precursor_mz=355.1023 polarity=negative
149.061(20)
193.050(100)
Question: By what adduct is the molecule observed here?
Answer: [M-H]-
Question: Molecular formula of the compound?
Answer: C16H20O9
Question: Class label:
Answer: Organooxygen compounds / Carbohydrates and carbohydrate conjugates
Question: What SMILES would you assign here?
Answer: C1(O)C(O)C(CO)OC(Oc2cc(OC)ccc2C=CC(=O)O)C1O
Question: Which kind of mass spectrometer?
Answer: Orbitrap ID-X
Question: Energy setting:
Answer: 20% (normalized)
